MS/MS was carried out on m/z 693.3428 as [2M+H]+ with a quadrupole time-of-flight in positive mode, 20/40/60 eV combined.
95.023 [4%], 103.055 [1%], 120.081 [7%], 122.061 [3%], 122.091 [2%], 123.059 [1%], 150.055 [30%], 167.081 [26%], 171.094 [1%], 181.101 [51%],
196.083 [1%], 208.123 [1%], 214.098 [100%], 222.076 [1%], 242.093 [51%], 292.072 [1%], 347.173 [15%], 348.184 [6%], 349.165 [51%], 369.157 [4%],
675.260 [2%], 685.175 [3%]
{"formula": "C22H22N2O2", "fragments": "347.173 C22H23N2O2+; 181.101 C14H13+; 167.081 C8H11N2O2+; 150.055 C8H8NO2+; 120.081 C8H10N+", "smiles": "Cc1ccn(CC(=O)NC(C)(c2ccccc2)c2ccccc2)c(=O)c1"}
